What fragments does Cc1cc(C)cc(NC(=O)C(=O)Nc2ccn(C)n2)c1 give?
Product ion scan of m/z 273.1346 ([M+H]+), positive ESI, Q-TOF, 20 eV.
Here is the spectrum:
98.0718:14.5[C4H8N3+] 122.0973:8.5[C8H12N+]
124.0512:100.0[C5H6N3O+] 148.0764:4.8[C9H10NO+]
152.0462:5.2[C6H6N3O2+] 255.1244:4.5[C14H15N4O+]
273.1347:12.7[C14H17N4O2+]
CCS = 172.3
